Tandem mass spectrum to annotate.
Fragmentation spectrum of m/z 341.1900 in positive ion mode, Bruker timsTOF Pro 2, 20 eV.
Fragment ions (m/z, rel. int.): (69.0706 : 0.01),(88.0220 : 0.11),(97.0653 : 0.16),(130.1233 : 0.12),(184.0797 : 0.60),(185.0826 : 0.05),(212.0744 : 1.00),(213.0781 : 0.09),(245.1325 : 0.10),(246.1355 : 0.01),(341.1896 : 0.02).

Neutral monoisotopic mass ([M+H]+): 341.1900 - 1.0073 = 340.1827 Da
A 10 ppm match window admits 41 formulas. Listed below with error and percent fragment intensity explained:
C15H22F2N6O +1.2 ppm, 89%
C17H28N2O3S +1.9 ppm, 94%
C14H26F2N2O5 +5.1 ppm, 91%
C13H24N8OS +9.8 ppm, 94%
No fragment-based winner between C17H28N2O3S and C13H24N8OS; C17H28N2O3S is assigned (+1.9 ppm, RDBE 5).
Interpreting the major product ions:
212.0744 C10H14NO2S+, loss of C7H15NO
184.0797 C9H14NOS+, loss of C8H15NO2
130.1233 C7H16NO+, loss of C10H13NO2S
97.0653 C6H9O+, loss of C11H20N2O2S
88.0220 C3H6NS+, loss of C14H23NO3
Fragmentation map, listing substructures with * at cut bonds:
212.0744 *C(=O)C1CSCN1C(=O)C1CCCC1
184.0797 *C1CSCN1C(=O)C1CCCC1
130.1233 *N1CCC(OCC)CC1
97.0653 *C(=O)C1CCCC1
Structure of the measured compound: 1-(3-cyclopentanecarbonyl-1,3-thiazolidine-4-carbonyl)-4-ethoxypiperidine, C17H28N2O3S, C1CCCC1C(=O)N1CSCC1C(=O)N1CCC(OCC)CC1.
